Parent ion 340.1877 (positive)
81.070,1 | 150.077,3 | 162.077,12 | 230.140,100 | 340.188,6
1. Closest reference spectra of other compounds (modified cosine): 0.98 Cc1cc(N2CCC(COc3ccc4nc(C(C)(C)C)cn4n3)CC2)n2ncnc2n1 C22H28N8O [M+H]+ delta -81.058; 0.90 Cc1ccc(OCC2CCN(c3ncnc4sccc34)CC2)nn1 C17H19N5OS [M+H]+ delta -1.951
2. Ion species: [M+H]+
3. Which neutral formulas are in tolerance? C17H21N7O (-1.0 ppm), C16H31ClFNOS (+1.6 ppm), C15H30ClNO5 (-2.4 ppm), C16H25N3O5 (+3.0 ppm); 16 CHNOPSFCl formulas within 5 ppm
4. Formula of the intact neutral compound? C17H21N7O
5. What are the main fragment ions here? 230.140 C12H16N5+; 162.077 C7H8N5+; 150.077 C6H8N5+
6. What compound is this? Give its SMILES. Cc1cc(OCC2CCN(c3cc(C)nc4ncnn34)CC2)ncn1
7. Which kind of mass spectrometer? Orbitrap ID-X
8. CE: NCE 30
